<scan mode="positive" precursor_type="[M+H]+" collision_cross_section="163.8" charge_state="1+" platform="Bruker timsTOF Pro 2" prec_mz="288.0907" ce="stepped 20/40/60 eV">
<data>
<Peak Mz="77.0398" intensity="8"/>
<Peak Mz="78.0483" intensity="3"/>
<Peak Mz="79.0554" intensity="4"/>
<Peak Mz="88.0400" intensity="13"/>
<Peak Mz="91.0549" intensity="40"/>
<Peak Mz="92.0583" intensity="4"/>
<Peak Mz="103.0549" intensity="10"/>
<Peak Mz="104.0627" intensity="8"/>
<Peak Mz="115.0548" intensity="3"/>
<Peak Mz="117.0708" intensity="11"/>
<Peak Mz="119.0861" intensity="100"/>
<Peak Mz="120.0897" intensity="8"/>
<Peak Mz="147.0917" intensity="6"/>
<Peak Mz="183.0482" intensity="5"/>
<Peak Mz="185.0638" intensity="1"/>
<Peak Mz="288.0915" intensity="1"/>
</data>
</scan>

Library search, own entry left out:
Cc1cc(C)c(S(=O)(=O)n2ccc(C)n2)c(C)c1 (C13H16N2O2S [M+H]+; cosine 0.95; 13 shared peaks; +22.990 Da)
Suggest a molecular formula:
C12H17NO5S
Which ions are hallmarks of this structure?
77.0398 = phenyl
Resolved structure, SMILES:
Cc1cc(C)c(S(=O)(=O)NCC(O)C(=O)O)c(C)c1
